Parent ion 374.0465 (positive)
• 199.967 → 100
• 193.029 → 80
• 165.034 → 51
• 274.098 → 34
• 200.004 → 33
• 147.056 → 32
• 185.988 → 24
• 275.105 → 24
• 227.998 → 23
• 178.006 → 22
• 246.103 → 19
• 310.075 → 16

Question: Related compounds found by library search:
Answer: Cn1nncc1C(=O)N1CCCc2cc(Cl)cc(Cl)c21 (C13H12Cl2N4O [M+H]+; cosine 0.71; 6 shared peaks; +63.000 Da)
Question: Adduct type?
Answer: [M+H]+
Question: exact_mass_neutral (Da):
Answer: 373.0385
Question: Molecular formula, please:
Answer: C18H13Cl2N3O2
Question: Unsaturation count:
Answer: 13
Question: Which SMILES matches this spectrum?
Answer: O=C(c1cc(-c2cccnc2)on1)N1CCCc2cc(Cl)cc(Cl)c21
Question: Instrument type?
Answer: Bruker timsTOF Pro 2
Question: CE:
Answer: 40 eV
Question: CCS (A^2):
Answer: 194.6
